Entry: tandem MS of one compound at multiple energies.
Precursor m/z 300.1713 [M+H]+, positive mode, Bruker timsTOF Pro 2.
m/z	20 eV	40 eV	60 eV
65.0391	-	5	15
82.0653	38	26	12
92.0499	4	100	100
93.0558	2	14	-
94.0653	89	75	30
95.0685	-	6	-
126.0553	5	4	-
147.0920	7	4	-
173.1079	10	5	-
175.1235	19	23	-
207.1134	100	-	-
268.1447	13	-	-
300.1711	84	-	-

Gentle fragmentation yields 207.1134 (C11H15N2O2+) as the main ion, while stronger fragmentation makes 92.0499 (C6H6N+) the main ion.
What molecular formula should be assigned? C17H21N3O2. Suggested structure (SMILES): c1(CN2CCC(n3cccc3C(=O)OC)CC2)cccnc1.
